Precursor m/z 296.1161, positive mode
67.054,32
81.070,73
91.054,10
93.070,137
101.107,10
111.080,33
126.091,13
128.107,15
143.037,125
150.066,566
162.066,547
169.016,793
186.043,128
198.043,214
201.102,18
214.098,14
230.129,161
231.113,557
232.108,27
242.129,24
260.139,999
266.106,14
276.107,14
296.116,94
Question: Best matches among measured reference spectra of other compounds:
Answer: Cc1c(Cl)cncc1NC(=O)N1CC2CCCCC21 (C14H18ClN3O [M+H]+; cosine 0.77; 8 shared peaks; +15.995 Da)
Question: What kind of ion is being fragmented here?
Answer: [M+H]+
Question: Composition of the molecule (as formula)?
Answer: C14H18ClN3O2
Question: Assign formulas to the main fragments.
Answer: 260.139 C14H18N3O2+; 169.016 C7H6ClN2O+; 150.066 C7H8N3O+
Question: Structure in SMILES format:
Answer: Cc1c(Cl)cncc1NC(=O)N1CCC12CCOCC2
Question: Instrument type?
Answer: Orbitrap ID-X
Question: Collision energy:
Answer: NCE 20%
